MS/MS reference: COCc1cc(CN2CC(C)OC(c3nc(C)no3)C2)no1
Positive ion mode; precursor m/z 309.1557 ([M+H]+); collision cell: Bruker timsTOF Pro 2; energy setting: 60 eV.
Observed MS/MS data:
m/z rel_int label
69.045 41 C3H5N2+
70.029 11 C3H4NO+
70.064 10 C4H8N+
80.049 6 C5H6N+
82.065 14 C5H8N+
83.024 30 C3H3N2O+
84.043 9
84.080 24 C5H10N+
94.065 5 C6H8N+
99.055 4 C4H7N2O+
111.056 12 C5H7N2O+
112.076 100 C6H10NO+
